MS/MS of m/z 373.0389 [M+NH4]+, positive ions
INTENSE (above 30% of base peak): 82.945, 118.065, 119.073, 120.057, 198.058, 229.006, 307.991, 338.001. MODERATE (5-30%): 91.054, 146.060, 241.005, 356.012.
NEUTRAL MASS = 355.0048
CANDIDATE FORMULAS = C12H15Cl2NO5S (+0.8 ppm), C13H6N7O2PS (+2.7 ppm), C7H13F3N3O4PS2 (+3.8 ppm); 63 CHNOPSFCl formulas within 5 ppm
FORMULA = C12H15Cl2NO5S
FRAGMENTS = 338.001 C12H14Cl2NO4S+; 307.991 C11H12Cl2NO3S+; 198.058 C9H12NO2S+; 146.060 C9H8NO+; 119.073 C8H9N+; 118.065 C8H8N+; 91.054 C7H7+; 82.945 CHCl2+
RDBE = 5
CLASS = Benzenoids > Benzene and substituted derivatives > Benzenesulfonyl compounds
NAME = thiamphenicol
SMILES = S(C)(=O)(=O)c1ccc(C(O)C(CO)NC(=O)C(Cl)Cl)cc1
INSTRUMENT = Orbitrap ID-X, MSn scans merged into one pseudo-MS2
COLLISION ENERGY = stepped or merged NCE 15/20/40/60
